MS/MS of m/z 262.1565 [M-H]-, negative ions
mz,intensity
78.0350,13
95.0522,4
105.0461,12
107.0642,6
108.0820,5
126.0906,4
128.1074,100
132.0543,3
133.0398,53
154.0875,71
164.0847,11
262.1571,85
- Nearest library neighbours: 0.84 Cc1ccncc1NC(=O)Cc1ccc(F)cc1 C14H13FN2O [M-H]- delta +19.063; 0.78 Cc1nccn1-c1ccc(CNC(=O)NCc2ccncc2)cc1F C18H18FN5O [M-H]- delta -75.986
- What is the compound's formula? C14H21N3O2
- Can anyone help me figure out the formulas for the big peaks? 164.0847 C8H10N3O-; 154.0875 C8H12NO2-; 133.0398 C7H5N2O-; 128.1074 C7H14NO-; 108.0820 C7H10N-; 105.0461 C6H5N2-; 95.0522 C6H7O-; 78.0350 C5H4N-
- Compound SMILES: O=C(NCc1ccncc1)NCC1(O)CCCCC1
- MS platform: Bruker timsTOF Pro 2
- Energy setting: 20/40/60 eV combined
- CCS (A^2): 167.2
